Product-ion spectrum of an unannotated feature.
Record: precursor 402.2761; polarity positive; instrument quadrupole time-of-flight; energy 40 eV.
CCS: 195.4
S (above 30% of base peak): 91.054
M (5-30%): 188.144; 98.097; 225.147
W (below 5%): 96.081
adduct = [M+H]+
neutral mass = 401.2678
precursor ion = C23H36N3O3+
diagnostic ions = 91.054 = benzyl/tropylium
formula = C23H35N3O3
smiles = c1ccc(COC(=O)N2CCC(CN3CCN(C(=O)C(C)(C)C)CC3)CC2)cc1
